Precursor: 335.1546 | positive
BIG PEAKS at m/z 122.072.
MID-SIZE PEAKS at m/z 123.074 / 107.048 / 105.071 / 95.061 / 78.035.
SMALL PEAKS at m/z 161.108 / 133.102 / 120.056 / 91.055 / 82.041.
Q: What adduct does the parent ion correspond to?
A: [M+H]+
Q: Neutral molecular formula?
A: C16H22N4O2S
Q: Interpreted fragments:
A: 133.102 C10H13+; 122.072 C6H8N3+; 105.071 C8H9+
Q: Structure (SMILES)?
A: c1cc(CC)c(CC)cc1S(=O)(=O)NC1(c2nnc[nH]2)CCC1
Q: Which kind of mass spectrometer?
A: Bruker timsTOF Pro 2
Q: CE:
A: 40 eV
Q: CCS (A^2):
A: 184.3
